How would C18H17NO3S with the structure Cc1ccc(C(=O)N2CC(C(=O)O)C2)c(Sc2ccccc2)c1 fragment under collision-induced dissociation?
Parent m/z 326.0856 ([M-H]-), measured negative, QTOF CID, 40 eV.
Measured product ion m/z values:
strong (>30%): 92.0509 109.0125 [C6H5S-] 123.0272 [C7H7S-] 132.0815 [C9H10N-] 179.0536 197.0436 [C13H9S-] 199.0588 [C13H11S-]
medium (5-30%): 93.0345 122.0193 [C7H6S-] 189.0378 [C11H9OS-] 206.0646 [C11H12NOS-] 253.0574 [C15H11NOS-]
weak (<5%): 149.0075 [C8H5OS-] 210.0916
Ion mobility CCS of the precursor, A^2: 179.6
